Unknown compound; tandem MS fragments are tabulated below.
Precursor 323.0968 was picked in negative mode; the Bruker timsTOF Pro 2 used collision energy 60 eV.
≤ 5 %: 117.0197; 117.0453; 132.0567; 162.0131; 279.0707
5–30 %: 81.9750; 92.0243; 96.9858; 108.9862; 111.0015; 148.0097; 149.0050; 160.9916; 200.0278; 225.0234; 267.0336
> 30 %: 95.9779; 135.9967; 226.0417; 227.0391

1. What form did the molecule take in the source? [M-H]-
2. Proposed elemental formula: C17H16N4OS
3. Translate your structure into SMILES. C1CC2OC1CC2Nc1ncnc2c(-c3ccccc3)nsc12
